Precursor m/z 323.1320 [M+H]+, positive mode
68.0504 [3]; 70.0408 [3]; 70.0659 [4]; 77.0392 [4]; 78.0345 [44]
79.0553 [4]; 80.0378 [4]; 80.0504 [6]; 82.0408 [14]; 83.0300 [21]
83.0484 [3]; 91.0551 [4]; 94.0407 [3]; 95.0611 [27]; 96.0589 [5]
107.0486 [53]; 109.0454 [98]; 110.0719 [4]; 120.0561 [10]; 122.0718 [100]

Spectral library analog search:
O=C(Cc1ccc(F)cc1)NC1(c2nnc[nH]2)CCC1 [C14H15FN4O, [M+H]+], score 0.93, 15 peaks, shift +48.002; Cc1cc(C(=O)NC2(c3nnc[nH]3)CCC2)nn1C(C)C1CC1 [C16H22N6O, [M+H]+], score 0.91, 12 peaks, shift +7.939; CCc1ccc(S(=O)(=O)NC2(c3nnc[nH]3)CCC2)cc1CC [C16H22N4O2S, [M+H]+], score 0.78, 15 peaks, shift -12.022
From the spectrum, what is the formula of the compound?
C15H16F2N4O2
Write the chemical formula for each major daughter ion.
122.0718 C6H8N3+, 120.0561 C6H6N3+, 107.0486 C7H7O+, 70.0659 C4H8N+
Predicted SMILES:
O=C(Cc1ccccc1OC(F)F)NC1(c2nnc[nH]2)CCC1
Identified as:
2-[2-(difluoromethoxy)phenyl]-N-[1-(4H-1,2,4-triazol-3-yl)cyclobutyl]acetamide
MS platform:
Bruker timsTOF Pro 2
CE:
60 eV
Collision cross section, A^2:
169.1
